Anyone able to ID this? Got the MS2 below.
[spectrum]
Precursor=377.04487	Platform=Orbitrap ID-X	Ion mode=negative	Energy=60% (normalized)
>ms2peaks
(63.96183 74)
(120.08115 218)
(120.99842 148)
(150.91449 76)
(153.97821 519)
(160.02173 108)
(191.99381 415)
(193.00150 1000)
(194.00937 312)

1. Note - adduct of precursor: [M-H]-
2. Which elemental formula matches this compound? C17H18N2O2S3
3. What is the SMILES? CCc1ccccc1NS(=O)(=O)c1cc(-c2nc(C)cs2)sc1C
